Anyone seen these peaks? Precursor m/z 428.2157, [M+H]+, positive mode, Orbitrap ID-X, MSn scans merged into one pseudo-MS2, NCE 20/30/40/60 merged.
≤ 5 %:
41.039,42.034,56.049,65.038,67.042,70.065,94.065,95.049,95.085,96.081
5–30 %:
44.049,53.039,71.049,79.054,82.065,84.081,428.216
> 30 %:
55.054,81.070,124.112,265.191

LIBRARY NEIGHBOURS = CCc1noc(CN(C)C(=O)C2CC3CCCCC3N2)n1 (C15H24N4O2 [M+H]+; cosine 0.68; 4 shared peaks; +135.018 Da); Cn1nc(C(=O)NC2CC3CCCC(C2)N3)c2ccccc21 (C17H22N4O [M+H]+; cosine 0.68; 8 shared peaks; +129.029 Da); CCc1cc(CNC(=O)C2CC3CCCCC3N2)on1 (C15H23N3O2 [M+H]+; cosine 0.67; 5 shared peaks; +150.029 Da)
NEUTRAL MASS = 427.2083
FORMULA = C21H28F3N3O3
FRAGMENTS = 265.191 C15H25N2O2+; 124.112 C8H14N+; 81.070 C6H9+; 79.054 C6H7+; 71.049 C4H7O+; 55.054 C4H7+; 53.039 C4H5+; 44.049 C2H6N+
DIAGNOSTIC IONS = 84.081 = tetrahydropyridinium (piperidine type)
SMILES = O=C(C1CCCO1)N1CCC(N2CCC(Oc3ccc(C(F)(F)F)cn3)CC2)CC1
